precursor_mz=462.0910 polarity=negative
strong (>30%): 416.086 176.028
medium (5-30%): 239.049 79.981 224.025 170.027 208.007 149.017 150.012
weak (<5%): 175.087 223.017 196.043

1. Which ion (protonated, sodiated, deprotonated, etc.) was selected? [M+HCOO]-
2. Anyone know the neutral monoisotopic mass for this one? 417.0929
3. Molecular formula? C18H19N5O3S2
4. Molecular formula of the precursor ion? C19H20N5O5S2-
5. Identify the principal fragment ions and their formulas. 416.086 C18H18N5O3S2-; 239.049 C10H11N2O3S-; 79.981 H2NO2S-
6. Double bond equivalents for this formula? 12
7. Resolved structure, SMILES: Cc1ccc(S(N)(=O)=O)cc1C(=O)N1CCN(c2ncnc3sccc23)CC1
8. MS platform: Orbitrap ID-X
9. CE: merged NCE 15/20/60
